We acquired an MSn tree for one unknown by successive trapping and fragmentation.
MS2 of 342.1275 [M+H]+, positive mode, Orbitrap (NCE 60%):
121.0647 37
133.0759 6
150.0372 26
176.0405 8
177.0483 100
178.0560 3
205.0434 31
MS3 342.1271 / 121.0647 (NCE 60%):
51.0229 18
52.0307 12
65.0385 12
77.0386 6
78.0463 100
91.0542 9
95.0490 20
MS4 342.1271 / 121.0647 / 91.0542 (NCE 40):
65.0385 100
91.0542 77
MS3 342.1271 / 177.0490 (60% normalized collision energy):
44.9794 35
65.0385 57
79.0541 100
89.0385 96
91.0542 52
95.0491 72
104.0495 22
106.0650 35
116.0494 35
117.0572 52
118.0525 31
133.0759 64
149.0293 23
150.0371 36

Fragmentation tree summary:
C18H20N3O2S+, minus C10H11N3OS gives C8H9O+, minus CH2O gives C7H7+
C18H20N3O2S+, minus C9H11NO2 gives C9H9N2S+
Write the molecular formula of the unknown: C18H19N3O2S. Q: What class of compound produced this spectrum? Organoheterocyclic compounds / Thienopyridines. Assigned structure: COc1ccc(CNC(=O)c2sc3nc(C)cc(C)c3c2N)cc1.
